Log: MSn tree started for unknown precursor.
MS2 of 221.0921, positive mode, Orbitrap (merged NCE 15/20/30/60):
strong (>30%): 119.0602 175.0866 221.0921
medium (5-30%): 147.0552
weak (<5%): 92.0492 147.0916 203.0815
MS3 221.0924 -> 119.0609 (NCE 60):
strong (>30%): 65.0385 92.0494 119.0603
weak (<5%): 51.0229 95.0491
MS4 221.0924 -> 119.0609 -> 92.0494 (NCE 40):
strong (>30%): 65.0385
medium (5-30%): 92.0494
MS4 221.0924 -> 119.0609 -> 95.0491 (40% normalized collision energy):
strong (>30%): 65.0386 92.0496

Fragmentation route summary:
C11H13N2O3+ -(C4H6O3)-> C7H7N2+ -(CHN)-> C6H6N+
Adduct	[M+H]+
Formula	C11H12N2O3
Smiles	CCn1c(=O)n(CC(=O)O)c2ccccc21
